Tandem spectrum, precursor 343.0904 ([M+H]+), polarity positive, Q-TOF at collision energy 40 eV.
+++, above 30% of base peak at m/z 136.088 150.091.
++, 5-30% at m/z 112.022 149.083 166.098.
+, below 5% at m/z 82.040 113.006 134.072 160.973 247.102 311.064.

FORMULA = C13H18N4O3S2
GROUPS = methoxy; sulfonamide; thiophene
SMILES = n1c(COC)nc2n1CCCC2NS(=O)(=O)c1ccc(C)s1
NAME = N-[2-(methoxymethyl)-5H,6H,7H,8H-[1,2,4]triazolo[1,5-a]pyridin-8-yl]-5-methylthiophene-2-sulfonamide
